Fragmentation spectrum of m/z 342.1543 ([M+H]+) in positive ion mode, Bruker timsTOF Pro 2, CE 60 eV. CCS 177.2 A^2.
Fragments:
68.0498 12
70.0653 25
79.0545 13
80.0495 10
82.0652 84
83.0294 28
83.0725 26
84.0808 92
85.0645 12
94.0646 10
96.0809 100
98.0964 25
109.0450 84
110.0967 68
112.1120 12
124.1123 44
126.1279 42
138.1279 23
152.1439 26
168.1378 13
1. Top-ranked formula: C17H24FNO3S
2. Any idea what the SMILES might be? Cc1cccc(S(=O)(=O)N2CCC(C3CCCOC3)CC2)c1F
